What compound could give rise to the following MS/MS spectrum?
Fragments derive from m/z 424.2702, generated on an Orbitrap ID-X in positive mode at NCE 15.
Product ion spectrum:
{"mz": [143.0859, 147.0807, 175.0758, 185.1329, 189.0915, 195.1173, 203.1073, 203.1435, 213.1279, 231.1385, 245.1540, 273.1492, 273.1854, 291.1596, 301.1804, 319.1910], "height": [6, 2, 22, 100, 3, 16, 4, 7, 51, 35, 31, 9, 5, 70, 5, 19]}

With [M+NH4]+ as the ion type, we get M = 424.2702 - 18.0338 = 406.2364.
Candidates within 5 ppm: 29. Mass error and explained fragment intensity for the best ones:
C24H30N4O2 -1.2 ppm, 73%
C23H34O6 +2.1 ppm, 79%
C13H32F2N6O6 +3.0 ppm, 68%
C21H31FN4O3 -4.0 ppm, 73%
C12H33F2N8O3P -4.3 ppm, 73%
Taking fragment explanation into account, C23H34O6 ranks highest (+2.1 ppm; RDBE 7).
Fragment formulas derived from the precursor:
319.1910 C19H27O4+, loss of C4H11NO2
291.1596 C17H23O4+, loss of C6H15NO2
245.1540 C16H21O2+, loss of C7H17NO4
231.1385 C15H19O2+, loss of C8H19NO4
213.1279 C15H17O+, loss of C8H21NO5
185.1329 C14H17+, loss of C9H21NO6
175.0758 C11H11O2+, loss of C12H27NO4
Assign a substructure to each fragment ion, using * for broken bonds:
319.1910 *CC(C)C1=C(C)CC2OC(=O)C(=C)C2C1OC(=O)CC(C)CC
291.1596 *C1C(C(C)CCCOC(C)=O)=C(C)CC2OC(=O)C(=C)C21
231.1385 *CCCC(C)C1=C(C)CC2OC(=O)C(=C)C2C1*
Compound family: Lipids and lipid-like molecules > Prenol lipids > Terpene lactones
All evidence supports C23H34O6 with the connectivity C=C1C(=O)OC2CC(C)=C(C(C)CCCOC(C)=O)C(OC(=O)CC(C)CC)C12.
